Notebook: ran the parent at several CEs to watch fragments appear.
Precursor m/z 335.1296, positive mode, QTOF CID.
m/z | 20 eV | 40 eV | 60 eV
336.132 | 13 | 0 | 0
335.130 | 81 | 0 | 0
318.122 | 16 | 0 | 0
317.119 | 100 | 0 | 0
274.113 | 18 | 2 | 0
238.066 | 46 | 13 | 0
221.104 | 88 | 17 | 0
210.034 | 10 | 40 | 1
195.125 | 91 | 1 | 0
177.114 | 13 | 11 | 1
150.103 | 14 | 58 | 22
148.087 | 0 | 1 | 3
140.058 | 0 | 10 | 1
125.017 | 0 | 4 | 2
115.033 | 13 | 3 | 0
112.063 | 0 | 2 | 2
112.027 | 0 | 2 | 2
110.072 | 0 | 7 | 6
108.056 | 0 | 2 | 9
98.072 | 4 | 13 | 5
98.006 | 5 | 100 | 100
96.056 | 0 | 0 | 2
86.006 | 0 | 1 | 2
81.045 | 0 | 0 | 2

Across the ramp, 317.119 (C14H17N6OS+) is the base peak at the low end and 98.006 (C4H4NS+) at the high end.
1. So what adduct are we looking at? [M+H]+
2. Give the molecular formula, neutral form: C14H18N6O2S
3. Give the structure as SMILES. c1cn(C)nc1N1CCCC(NC(=O)NCc2nccs2)C1=O
